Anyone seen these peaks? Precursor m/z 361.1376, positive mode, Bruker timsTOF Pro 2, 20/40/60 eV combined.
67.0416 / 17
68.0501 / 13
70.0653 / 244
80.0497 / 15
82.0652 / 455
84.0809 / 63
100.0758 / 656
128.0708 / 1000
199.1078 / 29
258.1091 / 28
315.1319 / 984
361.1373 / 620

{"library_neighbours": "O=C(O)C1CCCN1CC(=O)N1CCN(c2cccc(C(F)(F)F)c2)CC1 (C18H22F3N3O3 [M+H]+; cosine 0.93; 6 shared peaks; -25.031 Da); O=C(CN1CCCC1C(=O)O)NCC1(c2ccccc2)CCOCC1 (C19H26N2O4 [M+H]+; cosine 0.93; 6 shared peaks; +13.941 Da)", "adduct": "[M+H]+", "formula": "C16H19F3N2O4", "fragments": "315.1319 C15H18F3N2O2+; 128.0708 C6H10NO2+; 100.0758 C5H10NO+; 82.0652 C5H8N+; 70.0653 C4H8N+", "diagnostic_ions": "70.0653 = pyrrolinium (proline/pyrrolidine immonium)", "rdbe": "7", "smiles": "O=C(CN1CCCC1C(=O)O)NCCOc1ccc(C(F)(F)F)cc1"}
